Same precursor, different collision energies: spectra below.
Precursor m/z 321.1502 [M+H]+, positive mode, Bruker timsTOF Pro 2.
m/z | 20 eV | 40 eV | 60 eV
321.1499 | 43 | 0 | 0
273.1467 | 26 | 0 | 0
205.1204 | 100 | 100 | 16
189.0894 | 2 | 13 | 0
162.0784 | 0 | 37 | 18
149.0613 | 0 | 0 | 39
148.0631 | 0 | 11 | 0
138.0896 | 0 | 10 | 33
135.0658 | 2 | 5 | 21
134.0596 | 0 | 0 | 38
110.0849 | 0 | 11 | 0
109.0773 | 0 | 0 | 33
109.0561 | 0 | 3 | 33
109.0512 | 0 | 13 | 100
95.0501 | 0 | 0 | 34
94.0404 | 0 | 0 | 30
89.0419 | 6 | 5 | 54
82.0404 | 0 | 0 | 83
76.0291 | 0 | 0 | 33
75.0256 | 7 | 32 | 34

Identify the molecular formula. C14H20N6OS
Tentative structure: CSC(C)CC(=O)N1CCN(c2cncc3ncnn23)CC1
What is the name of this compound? 3-(methylsulfanyl)-1-(4-{[1,2,4]triazolo[1,5-a]pyrazin-5-yl}piperazin-1-yl)butan-1-one
